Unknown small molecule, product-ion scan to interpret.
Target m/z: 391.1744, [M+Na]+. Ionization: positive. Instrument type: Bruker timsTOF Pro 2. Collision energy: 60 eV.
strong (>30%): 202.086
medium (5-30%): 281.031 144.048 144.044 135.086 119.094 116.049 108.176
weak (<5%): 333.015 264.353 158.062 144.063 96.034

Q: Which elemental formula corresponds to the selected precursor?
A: C20H24N4NaO3+
Q: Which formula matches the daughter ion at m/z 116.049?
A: C8H6N+
Q: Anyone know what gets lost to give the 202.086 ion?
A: C8H12N3NaO
Q: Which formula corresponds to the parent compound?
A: C20H24N4O3
Q: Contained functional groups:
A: amide; methoxy; benzene ring; indole
Q: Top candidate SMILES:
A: COCCn1cc(C(=O)NC2(c3noc(C)n3)CCCC2)c2ccccc21
